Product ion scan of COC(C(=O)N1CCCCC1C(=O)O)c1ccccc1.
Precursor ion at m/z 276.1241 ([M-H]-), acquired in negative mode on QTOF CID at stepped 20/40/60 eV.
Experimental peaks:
117.0348|7 (C8H5O-) / 119.0499|2 (C8H7O-) / 128.0722|100 (C6H10NO2-) / 200.1075|7 (C13H14NO-) / 217.1093|4 (C13H15NO2-) / 232.1324|3 (C14H18NO2-) / 276.1245|62 (C15H18NO4-)
